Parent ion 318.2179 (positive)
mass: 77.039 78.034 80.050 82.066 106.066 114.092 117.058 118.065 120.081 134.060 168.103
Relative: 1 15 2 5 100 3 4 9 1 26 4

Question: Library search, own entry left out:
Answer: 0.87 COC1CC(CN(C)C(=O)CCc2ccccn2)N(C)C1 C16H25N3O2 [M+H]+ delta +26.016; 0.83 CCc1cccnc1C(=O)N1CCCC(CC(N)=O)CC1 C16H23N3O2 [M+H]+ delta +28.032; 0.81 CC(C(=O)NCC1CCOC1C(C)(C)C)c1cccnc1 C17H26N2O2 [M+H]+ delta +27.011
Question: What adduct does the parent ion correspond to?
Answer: [M+H]+
Question: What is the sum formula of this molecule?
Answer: C18H27N3O2
Question: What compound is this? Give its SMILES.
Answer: COC1CC(CN2CCCC2)N(C(=O)CCc2ccccn2)C1
Question: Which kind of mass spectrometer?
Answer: Bruker timsTOF Pro 2
Question: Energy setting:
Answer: 60 eV
Question: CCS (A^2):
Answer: 171.1
